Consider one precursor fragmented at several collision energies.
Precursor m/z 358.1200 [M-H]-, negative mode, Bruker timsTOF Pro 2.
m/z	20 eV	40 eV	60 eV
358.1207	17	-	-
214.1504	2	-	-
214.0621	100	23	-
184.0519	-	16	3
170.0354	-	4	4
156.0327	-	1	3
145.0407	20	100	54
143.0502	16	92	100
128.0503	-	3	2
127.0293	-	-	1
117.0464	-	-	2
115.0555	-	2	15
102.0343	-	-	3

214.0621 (C11H8N3O2-) rules the low-energy spectrum, and 143.0502 (C10H7O-) rules the high-energy one.
Main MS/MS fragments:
214.0621 C11H8N3O2-; 184.0519 C10H6N3O-; 145.0407 C8H5N2O-; 143.0502 C10H7O-; 115.0555 C9H7-
Elemental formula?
C21H17N3O3
In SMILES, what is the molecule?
O=C(NCCOc1ccc2ccccc2c1)c1n[nH]c(=O)c2ccccc12
